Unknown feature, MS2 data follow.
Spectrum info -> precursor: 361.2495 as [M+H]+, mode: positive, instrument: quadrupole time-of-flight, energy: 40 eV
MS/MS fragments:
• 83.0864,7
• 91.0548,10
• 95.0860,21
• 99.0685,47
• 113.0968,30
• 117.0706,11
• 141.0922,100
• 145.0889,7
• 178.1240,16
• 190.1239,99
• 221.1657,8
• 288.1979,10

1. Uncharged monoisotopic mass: 360.2413
2. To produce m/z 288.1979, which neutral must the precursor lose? C3H7NO
3. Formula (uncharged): C21H32N2O3
4. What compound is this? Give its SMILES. CCC1CC(C(=O)N(C)CC2OCCN(C)C2c2ccccc2)CCO1
5. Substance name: 2-ethyl-N-methyl-N-{[(2S,3S)-4-methyl-3-phenylmorpholin-2-yl]methyl}oxane-4-carboxamide
